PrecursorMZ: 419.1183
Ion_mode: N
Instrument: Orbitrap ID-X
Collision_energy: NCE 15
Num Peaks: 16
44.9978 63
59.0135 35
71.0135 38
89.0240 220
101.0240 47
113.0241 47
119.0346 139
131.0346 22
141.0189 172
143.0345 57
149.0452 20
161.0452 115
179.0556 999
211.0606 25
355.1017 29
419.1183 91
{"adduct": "[M+HCOO]-", "candidate_formulas": "C9H18F3N8O3P (+2.5 ppm), C16H22O10 (-3.2 ppm), C15H21Cl2FN6 (+3.3 ppm), C10H20F2N6O5S (+4.5 ppm); 63 CHNOPSFCl formulas within 5 ppm", "formula": "C16H22O10", "precursor_ion": "C17H23O12-", "diagnostic_ions": "113.0241 = hexuronic-acid or hexose ring fragment; 59.0135 = acetate or sugar cross-ring ion", "class": "Carbohydrates and carbohydrate conjugates", "np_class": "Terpenoids / Monoterpenoids / Secoiridoid monoterpenoids", "name": "Swertiamarin", "smiles": "C1CC2(O)C(=COC(OC3OC(CO)C(O)C(O)C3O)C2C=C)C(=O)O1", "main_family": "Gentianaceae"}
